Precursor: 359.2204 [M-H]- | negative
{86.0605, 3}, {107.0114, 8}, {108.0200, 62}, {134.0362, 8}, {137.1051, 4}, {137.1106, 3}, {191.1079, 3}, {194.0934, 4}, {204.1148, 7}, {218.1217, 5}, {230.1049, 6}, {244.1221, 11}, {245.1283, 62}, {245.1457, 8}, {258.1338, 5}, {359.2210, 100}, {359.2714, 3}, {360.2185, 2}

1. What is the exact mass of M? 360.2274
2. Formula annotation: C18H28N6O2
3. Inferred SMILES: c1c(NC(=O)c2cn(C)nc2C(C)(C)C)cnn1CCN1CCOCC1
4. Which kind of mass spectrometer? Bruker timsTOF Pro 2
5. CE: 40 eV
6. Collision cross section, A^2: 201.9
